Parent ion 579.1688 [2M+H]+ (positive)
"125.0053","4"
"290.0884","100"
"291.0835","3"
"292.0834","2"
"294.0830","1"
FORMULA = C12H19NO3S2
FRAGMENTS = 290.0884 C12H20NO3S2+; 125.0053 C6H5OS+
SMILES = O=C(c1cscc1C)N(CC)C(C)CS(C)(=O)=O
NAME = N-ethyl-N-(1-methanesulfonylpropan-2-yl)-4-methylthiophene-3-carboxamide
INSTRUMENT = Bruker timsTOF Pro 2
COLLISION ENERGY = 20 eV
CCS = 216.0
